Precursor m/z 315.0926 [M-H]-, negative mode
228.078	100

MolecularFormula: C15H16N4O2S. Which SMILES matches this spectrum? CCc1nnc(NC(=O)c2cccc(N3CCCC3=O)c2)s1. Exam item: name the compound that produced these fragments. N-(5-ethyl-1,3,4-thiadiazol-2-yl)-3-(2-oxopyrrolidin-1-yl)benzamide. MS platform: Bruker timsTOF Pro 2. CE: 40 eV. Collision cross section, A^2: 183.1.
